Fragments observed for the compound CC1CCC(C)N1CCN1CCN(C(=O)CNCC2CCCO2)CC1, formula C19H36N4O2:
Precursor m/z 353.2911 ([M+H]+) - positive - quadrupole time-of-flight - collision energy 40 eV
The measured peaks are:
<mz>254.1867 212.2124 212.1774 211.1454 168.1039 127.0879 126.1286 126.0916 125.1083 114.0920 113.1081 98.0609 84.0815 83.0864 83.0610 70.0660</mz>
<intensity>33 2 5 8 17 6 100 5 3 47 54 3 4 3 3 7</intensity>
